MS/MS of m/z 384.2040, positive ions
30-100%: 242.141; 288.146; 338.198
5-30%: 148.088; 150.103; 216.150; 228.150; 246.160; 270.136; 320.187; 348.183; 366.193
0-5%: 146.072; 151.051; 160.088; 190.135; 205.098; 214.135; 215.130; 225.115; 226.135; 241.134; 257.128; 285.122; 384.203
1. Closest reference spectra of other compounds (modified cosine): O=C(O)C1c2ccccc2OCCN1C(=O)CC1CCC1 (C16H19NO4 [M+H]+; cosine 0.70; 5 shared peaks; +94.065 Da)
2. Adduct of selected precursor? [M+H]+
3. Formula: C20H25N5O3
4. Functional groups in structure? carboxylic acid; amide; pyridine; piperidine; pyrazole
5. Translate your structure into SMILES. O=C(O)c1cccc(N2CCCC(c3n[nH]cc3NC(=O)C3CCCC3)C2)n1
6. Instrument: Bruker timsTOF Pro 2
7. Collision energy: 40 eV
8. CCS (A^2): 189.6
